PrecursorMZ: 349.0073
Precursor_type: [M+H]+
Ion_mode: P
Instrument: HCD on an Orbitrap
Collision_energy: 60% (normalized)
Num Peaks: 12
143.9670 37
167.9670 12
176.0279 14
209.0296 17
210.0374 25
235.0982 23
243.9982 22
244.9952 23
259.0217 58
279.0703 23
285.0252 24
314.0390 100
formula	C15H10Cl2N4S
smiles	Cc1nnc2n1-c1sc(Cl)cc1C(c1ccccc1Cl)=NC2
